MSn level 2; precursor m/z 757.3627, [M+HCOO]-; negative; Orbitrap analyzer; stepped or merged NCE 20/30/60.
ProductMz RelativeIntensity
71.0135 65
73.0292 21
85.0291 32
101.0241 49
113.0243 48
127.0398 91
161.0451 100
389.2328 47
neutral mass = 712.3670
formula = C36H56O14
fragments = 389.2328 C23H33O5-, 161.0451 C6H9O5-, 127.0398 C6H7O3-, 113.0243 C5H5O3-, 101.0241 C4H5O3-, 85.0291 C4H5O2-, 73.0292 C3H5O2-, 71.0135 C3H3O2-
class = Steroids and steroid derivatives / Steroid lactones
np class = Terpenoids; Steroids; Cardenolides
groups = lactone; alcohol; methoxy; glycoside; steroid-type tetracycle
smiles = COC1C(O)C(OC2CC(O)C3(C)C(CCC4C3CCC3(C)C(C5=CC(=O)OC5)CCC43O)C2)OC(C)C1OC1OC(CO)C(O)C(O)C1O
name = Acobioside a
reported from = Acokanthera oblongifolia
